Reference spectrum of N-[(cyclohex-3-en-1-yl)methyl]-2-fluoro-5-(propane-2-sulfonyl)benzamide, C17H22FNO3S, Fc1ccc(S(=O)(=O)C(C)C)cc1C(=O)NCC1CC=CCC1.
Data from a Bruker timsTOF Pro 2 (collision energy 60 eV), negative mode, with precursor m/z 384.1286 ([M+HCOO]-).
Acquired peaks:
Peak m/z	63.9617	94.0221	107.0167	110.0170	157.9839	181.0327	201.0386	229.1120
I(rel)	0.05	1.00	0.80	0.51	0.94	0.10	0.34	0.04
annotation	O2S-	C6H3F-	C3H7O2S-	-	C6H3FO2S-	C9H9O2S-	C9H10FO2S-	-
